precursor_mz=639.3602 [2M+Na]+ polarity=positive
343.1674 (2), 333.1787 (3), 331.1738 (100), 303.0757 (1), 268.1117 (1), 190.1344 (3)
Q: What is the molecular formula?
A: C15H24N4O3
Q: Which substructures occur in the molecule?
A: amide; pyrrolidine; pyrazole
Q: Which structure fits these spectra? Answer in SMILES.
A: N1(C(=O)COC(C)C)CC(C(N)=O)C(c2cnn(C)c2C)C1
Q: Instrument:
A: Bruker timsTOF Pro 2
Q: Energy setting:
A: 60 eV
Q: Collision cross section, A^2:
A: 266.1
